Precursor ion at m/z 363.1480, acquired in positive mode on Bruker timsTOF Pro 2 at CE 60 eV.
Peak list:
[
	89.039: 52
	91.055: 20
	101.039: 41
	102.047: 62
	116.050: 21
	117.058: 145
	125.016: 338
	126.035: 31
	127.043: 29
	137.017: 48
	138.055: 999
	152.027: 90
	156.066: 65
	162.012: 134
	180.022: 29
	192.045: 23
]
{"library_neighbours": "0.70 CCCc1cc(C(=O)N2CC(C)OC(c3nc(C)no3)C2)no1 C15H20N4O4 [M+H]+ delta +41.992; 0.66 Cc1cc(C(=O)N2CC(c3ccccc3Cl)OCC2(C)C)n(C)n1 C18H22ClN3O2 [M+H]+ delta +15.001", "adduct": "[M+H]+", "candidate_formulas": "C11H21F3N4O6 (-1.6 ppm), C19H23ClN2O3 (+2.8 ppm), C17H20ClFN6 (-4.1 ppm), C15H27ClF3O2P (+5.0 ppm), C14H21ClF2N6O (-7.2 ppm); 97 CHNOPSFCl formulas within 10 ppm", "formula": "C19H23ClN2O3", "diagnostic_ions": "125.016 = chlorobenzyl, 91.055 = benzyl/tropylium", "smiles": "CC(C)c1cc(C(=O)N2CC(c3ccccc3Cl)OCC2(C)C)no1"}
